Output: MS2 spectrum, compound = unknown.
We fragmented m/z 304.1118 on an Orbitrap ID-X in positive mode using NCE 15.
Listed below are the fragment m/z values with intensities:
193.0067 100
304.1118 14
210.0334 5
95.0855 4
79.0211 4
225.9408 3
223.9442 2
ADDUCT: [M+H-H2O]+
FORMULA: C15H19N3O3S
SMILES: O=C(Cn1cnc2sccc2c1=O)NCC1(O)CCCCC1
